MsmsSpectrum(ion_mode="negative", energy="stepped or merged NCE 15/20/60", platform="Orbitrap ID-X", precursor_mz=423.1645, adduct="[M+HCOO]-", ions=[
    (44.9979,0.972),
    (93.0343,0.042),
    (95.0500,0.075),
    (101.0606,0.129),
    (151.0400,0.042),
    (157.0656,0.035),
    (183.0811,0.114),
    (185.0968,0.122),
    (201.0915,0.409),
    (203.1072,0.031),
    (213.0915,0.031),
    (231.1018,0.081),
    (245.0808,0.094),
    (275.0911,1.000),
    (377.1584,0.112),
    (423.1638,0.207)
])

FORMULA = C20H26O7
FRAGMENTS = 377.1584 C20H25O7-; 275.0911 C15H15O5-; 245.0808 C14H13O4-; 231.1018 C14H15O3-; 201.0915 C13H13O2-; 185.0968 C13H13O-; 101.0606 C5H9O2-; 44.9979 CHO2-
CLASS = Prenol lipids / Terpene lactones
NP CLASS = Terpenoids; Sesquiterpenoids
SMILES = C=C1C(=O)OC2C=C(CO)CCC=C(C=O)C(O)C(OC(=O)C(C)CC)C12
REPORTED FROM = Lecocarpus pinnatifidus, Acanthospermum hispidum
